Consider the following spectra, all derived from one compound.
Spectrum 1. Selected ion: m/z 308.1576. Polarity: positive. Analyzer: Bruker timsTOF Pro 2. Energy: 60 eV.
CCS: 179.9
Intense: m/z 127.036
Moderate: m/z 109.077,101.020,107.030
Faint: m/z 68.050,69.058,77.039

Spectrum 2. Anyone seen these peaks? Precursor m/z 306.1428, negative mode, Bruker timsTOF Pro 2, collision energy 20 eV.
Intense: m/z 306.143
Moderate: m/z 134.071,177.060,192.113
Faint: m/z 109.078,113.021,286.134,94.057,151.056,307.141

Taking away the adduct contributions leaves 307.1503 from 308.1576 as [M+H]+, 307.1501 from 306.1428 as [M-H]-.
FORMULA: C16H19F2N3O
FRAGMENTS: from the [M-H]- precursor, 192.113 C10H14N3O-, 177.060 C10H8FNO-, 134.071 C7H8N3-, 113.021 C6H3F2-, 109.078 C6H9N2-
SMILES: CCC(NC(=O)Cc1c(C)n[nH]c1C)c1cc(F)ccc1F
